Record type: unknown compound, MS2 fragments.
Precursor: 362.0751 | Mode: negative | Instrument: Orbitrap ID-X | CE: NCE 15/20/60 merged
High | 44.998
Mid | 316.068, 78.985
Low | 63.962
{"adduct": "[M+HCOO]-", "neutral_losses": "CH2O2 (formic acid from the adduct) to 316.068", "formula": "C13H19NO4S2", "smiles": "Cc1cccc(CS(=O)(=O)N2CCC(S(C)(=O)=O)C2)c1"}
